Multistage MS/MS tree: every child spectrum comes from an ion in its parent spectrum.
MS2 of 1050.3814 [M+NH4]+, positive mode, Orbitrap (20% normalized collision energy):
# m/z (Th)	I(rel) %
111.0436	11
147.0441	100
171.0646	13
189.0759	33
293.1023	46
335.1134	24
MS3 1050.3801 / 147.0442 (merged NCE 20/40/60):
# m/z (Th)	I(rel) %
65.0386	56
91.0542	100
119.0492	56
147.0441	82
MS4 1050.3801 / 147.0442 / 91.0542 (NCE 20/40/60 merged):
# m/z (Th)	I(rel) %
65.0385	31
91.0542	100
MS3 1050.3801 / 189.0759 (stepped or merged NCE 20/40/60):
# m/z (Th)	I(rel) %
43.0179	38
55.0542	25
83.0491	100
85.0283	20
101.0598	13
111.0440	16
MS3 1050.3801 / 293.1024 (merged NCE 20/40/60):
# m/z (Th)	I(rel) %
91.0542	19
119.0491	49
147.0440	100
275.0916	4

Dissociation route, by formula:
C49H64NO24+, minus C40H57NO22 gives C9H7O2+, minus C2O2 gives C7H7+
C49H64NO24+, minus C41H51NO19 gives C8H13O5+
FORMULA: C49H60O24
SMILES: C1(OC2OC(C)C(O)C(O)C2OC(C)=O)C(C)OC(Oc2cc(O)c(C3OCC(O)C(O)C3OC3OC(C)C(O)C(O)C3O)c(O)c2C(=O)CCc2ccc(O)cc2)C(OC(=O)C=Cc2ccc(O)cc2)C1O
